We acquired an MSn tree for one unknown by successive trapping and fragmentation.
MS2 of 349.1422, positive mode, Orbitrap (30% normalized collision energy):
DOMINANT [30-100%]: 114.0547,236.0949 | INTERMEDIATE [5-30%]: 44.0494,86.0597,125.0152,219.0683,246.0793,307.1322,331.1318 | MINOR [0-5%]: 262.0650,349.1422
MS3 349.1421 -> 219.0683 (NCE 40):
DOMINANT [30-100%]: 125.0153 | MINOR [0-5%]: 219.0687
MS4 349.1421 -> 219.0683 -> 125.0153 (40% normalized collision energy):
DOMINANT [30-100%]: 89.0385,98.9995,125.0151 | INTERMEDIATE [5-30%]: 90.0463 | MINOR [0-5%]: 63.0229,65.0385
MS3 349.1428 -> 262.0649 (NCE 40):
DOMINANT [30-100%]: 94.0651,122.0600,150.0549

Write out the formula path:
C17H22ClN4O2+ -(C5H10N2O2)-> C12H12ClN2+ -(C5H6N2)-> C7H6Cl+
{"adduct": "[M+H]+", "formula": "C17H21ClN4O2", "smiles": "CC(=O)N(C)CC(=O)NCCc1cn(Cc2ccc(Cl)cc2)cn1"}
